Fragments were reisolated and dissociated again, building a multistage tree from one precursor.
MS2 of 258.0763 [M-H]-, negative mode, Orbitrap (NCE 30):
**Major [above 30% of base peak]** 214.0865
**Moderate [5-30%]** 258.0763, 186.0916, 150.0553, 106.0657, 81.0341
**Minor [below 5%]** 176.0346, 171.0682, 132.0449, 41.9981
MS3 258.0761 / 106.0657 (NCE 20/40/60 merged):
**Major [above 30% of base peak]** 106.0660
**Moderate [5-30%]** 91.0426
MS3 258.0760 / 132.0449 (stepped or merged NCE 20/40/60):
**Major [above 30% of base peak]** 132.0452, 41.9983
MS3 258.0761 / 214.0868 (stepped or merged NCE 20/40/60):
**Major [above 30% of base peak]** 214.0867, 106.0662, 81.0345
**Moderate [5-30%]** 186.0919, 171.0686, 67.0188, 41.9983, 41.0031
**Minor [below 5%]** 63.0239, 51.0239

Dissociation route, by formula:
C14H12NO4-, minus C7H4O4 gives C7H8N-
C14H12NO4-, minus C6H6O3 gives C8H6NO-
C14H12NO4-, minus CO2 gives C13H12NO2-
Identify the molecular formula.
C14H13NO4
Q: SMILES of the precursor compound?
c1(C)occc1C(=O)Nc1ccc(C(=O)O)c(C)c1
